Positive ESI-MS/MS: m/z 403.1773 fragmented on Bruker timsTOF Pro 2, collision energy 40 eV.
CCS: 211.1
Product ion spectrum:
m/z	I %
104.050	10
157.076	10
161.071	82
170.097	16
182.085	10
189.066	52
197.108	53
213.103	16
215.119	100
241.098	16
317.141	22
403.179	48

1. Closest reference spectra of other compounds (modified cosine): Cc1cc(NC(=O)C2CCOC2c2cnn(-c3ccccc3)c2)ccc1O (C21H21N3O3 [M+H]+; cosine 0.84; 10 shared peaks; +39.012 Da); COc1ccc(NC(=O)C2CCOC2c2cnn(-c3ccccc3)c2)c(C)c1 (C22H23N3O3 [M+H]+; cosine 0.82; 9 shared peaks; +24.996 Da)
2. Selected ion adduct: [M+H]+
3. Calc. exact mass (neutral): 402.1692
4. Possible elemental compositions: C23H22N4O3 (+2.1 ppm), C13H28FN4O7P (+5.1 ppm), C19H28ClFN2O4 (-5.3 ppm); 124 CHNOPSFCl formulas within 10 ppm
5. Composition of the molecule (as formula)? C23H22N4O3
6. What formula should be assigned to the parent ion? C23H23N4O3+
7. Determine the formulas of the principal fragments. 317.141 C19H17N4O+; 241.098 C14H13N2O2+; 215.119 C13H15N2O+; 213.103 C13H13N2O+; 197.108 C13H13N2+; 189.066 C10H9N2O2+; 170.097 C12H12N+; 161.071 C9H9N2O+
8. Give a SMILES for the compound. O=C1CCc2cc(NC(=O)C3CCOC3c3cnn(-c4ccccc4)c3)ccc2N1
